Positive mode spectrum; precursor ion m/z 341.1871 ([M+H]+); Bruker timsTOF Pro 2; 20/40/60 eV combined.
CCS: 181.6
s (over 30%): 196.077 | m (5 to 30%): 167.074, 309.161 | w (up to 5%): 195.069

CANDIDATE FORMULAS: C13H24N8OS (+1.3 ppm), C20H24N2O3 (+3.3 ppm), C15H25ClN6O (+5.8 ppm); 41 CHNOPSFCl formulas within 10 ppm
FORMULA: C20H24N2O3
FRAGMENTS: 309.161 C19H21N2O2+; 196.077 C13H10NO+; 195.069 C13H9NO+; 167.074 C12H9N+
SMILES: c1ccc(Nc2ccccc2)c(C(=O)NCC2(OC)CCOCC2)c1
NAME: N-[(4-methoxyoxan-4-yl)methyl]-2-(phenylamino)benzamide
